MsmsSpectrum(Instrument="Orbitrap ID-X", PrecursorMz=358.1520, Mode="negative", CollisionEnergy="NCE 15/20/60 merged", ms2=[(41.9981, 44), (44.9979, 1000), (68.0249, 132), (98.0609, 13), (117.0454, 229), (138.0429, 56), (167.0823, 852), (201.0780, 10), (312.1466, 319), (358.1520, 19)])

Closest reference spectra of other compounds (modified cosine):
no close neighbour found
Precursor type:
[M+HCOO]-
What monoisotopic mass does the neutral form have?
313.1539
Identify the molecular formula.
C16H19N5O2
What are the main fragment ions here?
312.1466 C16H18N5O2-, 167.0823 C8H11N2O2-, 68.0249 C2H2N3-
What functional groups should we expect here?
amide, benzene ring, piperidine
Molecular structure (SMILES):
CNC(=O)C1CCCCN1C(=O)c1ccc(-n2cnnc2)cc1
